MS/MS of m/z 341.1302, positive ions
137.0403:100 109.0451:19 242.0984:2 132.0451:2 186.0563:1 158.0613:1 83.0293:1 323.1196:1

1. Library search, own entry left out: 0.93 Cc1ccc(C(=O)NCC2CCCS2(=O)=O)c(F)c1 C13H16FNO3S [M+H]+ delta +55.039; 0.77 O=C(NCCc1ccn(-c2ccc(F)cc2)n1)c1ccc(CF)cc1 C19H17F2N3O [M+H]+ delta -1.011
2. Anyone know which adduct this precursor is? [M+H]+
3. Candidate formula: C19H17FN2O3
4. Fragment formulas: 137.0403 C8H6FO+, 109.0451 C7H6F+
5. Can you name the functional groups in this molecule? amide; imide; benzene ring; aryl fluoride
6. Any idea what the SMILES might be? Cc1ccc(F)cc1C(=O)Nc1ccc(CC2CC(=O)NC2=O)cc1
7. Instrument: Bruker timsTOF Pro 2
8. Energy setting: 40 eV
9. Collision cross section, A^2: 176.3
